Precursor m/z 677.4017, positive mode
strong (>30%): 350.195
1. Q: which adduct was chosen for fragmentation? [2M+Na]+
2. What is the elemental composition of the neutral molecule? C18H25N5O
3. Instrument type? Bruker timsTOF Pro 2
4. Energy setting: 20 eV
5. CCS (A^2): 270.4
